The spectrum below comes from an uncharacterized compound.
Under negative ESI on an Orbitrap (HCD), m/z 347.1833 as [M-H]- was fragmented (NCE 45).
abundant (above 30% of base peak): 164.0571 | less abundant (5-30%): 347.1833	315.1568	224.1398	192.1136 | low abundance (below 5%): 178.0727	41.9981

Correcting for [M-H]-, the parent compound comes out at 347.1833 + 1.0073 = 348.1906 Da.
Against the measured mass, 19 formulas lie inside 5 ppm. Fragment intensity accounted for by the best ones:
C16H32N2O2S2 +0.2 ppm, 82%
C16H24N6O3 -1.2 ppm, 100%
C10H25N10O2P +1.8 ppm, 100%
Coverage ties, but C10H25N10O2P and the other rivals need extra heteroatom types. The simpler C16H24N6O3 is right (-1.2 ppm; RDBE 8).
Here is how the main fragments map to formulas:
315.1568 C15H19N6O2-, loss of methanol (CH4O)
178.0727 C7H8N5O-, loss of C9H15NO2
164.0571 C6H6N5O-, loss of C10H17NO2
Substructure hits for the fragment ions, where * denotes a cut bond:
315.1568 *C(=O)C1CCN(CCCNc2nc3c(cnn3C)c(=O)[nH]2)CC1
178.0727 *CNc1nc2c(cnn2C)c(=O)[nH]1
164.0571 *Nc1nc2c(cnn2C)c(=O)[nH]1
Annotation: COC(=O)C1CCN(CCCNc2nc3c(cnn3C)c(=O)[nH]2)CC1, C16H24N6O3
